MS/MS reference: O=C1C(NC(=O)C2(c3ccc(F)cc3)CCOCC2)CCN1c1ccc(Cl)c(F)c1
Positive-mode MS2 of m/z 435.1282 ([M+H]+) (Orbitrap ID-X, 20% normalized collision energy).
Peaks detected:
strong (>30%): 179.087
medium (5-30%): 229.054
weak (<5%): 435.128 161.076 109.045
